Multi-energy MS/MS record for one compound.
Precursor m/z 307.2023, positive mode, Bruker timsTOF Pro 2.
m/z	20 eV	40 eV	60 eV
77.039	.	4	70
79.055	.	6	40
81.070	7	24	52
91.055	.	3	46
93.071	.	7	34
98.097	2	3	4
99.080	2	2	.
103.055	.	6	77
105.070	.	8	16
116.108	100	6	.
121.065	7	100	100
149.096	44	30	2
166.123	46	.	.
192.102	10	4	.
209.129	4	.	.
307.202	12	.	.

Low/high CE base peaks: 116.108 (C6H14NO+) / 121.065 (C8H9O+).
1. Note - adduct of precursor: [M+H]+
2. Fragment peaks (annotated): 166.123 C10H16NO+; 149.096 C10H13O+; 121.065 C8H9O+; 116.108 C6H14NO+; 105.070 C8H9+; 103.055 C8H7+; 93.071 C7H9+; 91.055 C7H7+
3. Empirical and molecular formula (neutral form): C17H26N2O3
4. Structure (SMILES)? CCOc1ccccc1CCNC(=O)NC1(CO)CCCC1
